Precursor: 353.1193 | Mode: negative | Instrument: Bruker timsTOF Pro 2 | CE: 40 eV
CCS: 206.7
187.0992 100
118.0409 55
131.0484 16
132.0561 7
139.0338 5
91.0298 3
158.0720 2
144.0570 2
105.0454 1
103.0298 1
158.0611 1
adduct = [M-H]-
neutral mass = 354.1263
candidate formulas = C17H24ClN2O2P (+0.5 ppm), C17H18N6OS (+0.8 ppm), C11H20F2N6O3S (-5.6 ppm), C18H19N4O2P (+5.7 ppm), C15H28Cl2N2OS (-9.5 ppm); 89 CHNOPSFCl formulas within 10 ppm
formula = C17H18N6OS
fragments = 187.0992 C10H11N4-; 139.0338 C6H7N2S-; 132.0561 C7H6N3-; 118.0409 C6H4N3-
smiles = N#Cc1ccc(N2CCN(C(=O)Nc3nc(C4CC4)cs3)CC2)nc1
name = 4-(5-cyanopyridin-2-yl)-N-(4-cyclopropyl-1,3-thiazol-2-yl)piperazine-1-carboxamide
